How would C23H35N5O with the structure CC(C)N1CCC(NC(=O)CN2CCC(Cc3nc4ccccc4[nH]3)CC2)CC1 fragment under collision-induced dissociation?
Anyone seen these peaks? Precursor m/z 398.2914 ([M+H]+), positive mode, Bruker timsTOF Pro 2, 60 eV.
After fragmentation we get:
{"peakList": [[96.0809,100,"C6H10N+"],[199.1231,18,"C13H15N2+"],[185.1077,9,"C12H13N2+"],[94.0649,6,"C6H8N+"],[171.0924,5,"C11H11N2+"],[79.0542,5,"C6H7+"],[133.0766,5,"C8H9N2+"],[126.1284,4,"C8H16N+"],[145.0758,4,"C9H9N2+"],[81.0571,4,"C5H7N+"],[132.0683,4,"C8H8N2+"],[110.0961,3,"C7H12N+"],[84.0806,3,"C5H10N+"],[228.1504,3,"C14H18N3+"],[80.0498,3,"C5H6N+"],[169.0746,2,"C11H9N2+"]]}
Ion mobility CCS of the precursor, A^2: 206.5
